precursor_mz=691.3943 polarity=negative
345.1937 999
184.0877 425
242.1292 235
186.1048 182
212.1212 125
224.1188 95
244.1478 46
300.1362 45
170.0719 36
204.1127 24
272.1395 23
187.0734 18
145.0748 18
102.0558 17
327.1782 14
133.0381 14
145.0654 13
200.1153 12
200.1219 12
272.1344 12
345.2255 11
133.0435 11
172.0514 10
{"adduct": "[2M-H]-", "formula": "C18H26N4O3", "smiles": "CN(C)C(=O)COCC1CN(c2nc3ccccc3[nH]2)CC(C)(C)O1", "instrument": "Bruker timsTOF Pro 2", "collision_energy": "60 eV", "ccs": "262.6"}
